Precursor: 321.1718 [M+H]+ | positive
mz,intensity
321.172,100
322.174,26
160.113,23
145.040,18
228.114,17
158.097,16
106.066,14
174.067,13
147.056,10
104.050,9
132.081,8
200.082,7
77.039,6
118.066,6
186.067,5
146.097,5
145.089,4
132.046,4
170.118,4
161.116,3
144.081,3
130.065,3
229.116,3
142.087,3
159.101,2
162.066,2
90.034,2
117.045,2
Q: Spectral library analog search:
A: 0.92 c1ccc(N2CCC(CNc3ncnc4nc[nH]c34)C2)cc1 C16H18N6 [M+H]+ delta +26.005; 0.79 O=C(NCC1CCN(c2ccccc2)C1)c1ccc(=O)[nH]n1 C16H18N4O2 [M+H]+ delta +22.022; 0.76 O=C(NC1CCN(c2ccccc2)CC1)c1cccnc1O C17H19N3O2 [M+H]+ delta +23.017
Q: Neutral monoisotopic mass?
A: 320.1637
Q: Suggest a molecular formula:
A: C19H20N4O
Q: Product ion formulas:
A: 228.114 C13H14N3O+; 174.067 C9H8N3O+; 160.113 C11H14N+; 158.097 C11H12N+; 147.056 C8H7N2O+; 145.040 C8H5N2O+; 106.066 C7H8N+; 104.050 C7H6N+
Q: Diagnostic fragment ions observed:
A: 77.039 = phenyl
Q: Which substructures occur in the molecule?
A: aniline nitrogen, benzene ring, pyrrolidine, pyrimidine
Q: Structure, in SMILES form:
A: O=c1[nH]c(NCC2CCN(c3ccccc3)C2)nc2ccccc12
Q: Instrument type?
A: Bruker timsTOF Pro 2
Q: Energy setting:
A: stepped 20/40/60 eV
Q: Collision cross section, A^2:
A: 169.2
